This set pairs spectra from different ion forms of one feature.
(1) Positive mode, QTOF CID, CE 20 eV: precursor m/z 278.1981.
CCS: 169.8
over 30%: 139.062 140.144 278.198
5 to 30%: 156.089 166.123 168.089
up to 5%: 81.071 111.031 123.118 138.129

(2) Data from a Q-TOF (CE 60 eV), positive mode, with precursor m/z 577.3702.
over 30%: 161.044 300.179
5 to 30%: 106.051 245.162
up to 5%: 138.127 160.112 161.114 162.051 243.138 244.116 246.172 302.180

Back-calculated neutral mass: 277.1908 from 278.1981 as [M+H]+, 277.1905 from 577.3702 as [2M+Na]+.
{"formula": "C14H23N5O", "fragments": "from the [M+H]+ precursor, 168.089 C6H10N5O+; 166.123 C10H16NO+; 156.089 C5H10N5O+; 140.144 C9H18N+; 139.062 C5H7N4O+", "smiles": "CCn1cc(NC(=O)N2CCC(C)C3(CCC3)C2)nn1"}
